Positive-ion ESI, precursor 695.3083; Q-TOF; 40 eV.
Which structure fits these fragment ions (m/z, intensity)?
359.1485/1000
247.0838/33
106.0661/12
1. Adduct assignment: [2M+Na]+
2. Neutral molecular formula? C19H20N4O2
3. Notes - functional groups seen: urea, benzene ring
4. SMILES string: CCCc1nc(C(NC(=O)Nc2ccccc2)c2ccccc2)no1
